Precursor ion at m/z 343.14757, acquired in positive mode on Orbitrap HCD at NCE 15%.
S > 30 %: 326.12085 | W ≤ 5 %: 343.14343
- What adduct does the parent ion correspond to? [M+H]+
- If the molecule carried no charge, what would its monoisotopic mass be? 342.1402
- Which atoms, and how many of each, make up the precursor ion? C19H23N2O2S+
- Fragmentation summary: 326.12085 C19H20NO2S+
- m/z 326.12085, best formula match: C19H20NO2S+
- Neutral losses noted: H3N (ammonia) to 326.12085
- Proposed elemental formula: C19H22N2O2S
- Sum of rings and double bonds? 10
- Annotated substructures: amide, benzene ring, thiophene
- Candidate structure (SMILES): CCC(C(=O)Nc1sc2c(c1C(N)=O)CCCC2)c1ccccc1
